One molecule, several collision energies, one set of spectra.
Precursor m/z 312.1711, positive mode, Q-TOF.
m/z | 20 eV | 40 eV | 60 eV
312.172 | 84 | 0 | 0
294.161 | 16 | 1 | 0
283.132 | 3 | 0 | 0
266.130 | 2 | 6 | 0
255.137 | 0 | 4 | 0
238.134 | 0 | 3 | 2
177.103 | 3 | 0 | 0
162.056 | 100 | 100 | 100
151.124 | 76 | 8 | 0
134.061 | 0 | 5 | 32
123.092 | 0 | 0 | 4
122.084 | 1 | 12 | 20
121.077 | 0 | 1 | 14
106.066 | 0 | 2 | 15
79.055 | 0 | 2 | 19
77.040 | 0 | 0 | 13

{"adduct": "[M+H]+", "formula": "C18H21N3O2", "smiles": "CCN(C)c1cccc(NC(=O)c2cc3c([nH]c2=O)CCC3)c1"}
